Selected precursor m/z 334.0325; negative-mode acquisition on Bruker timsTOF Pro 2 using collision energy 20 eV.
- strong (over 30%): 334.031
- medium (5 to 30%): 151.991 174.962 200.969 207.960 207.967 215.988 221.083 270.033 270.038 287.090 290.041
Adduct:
[M-H]-
Molecular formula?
C13H15ClFNO4S
Identify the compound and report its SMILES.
O=C(O)CCC1CCCN1S(=O)(=O)c1cccc(Cl)c1F
Proposed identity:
3-[1-(3-chloro-2-fluorobenzenesulfonyl)pyrrolidin-2-yl]propanoic acid
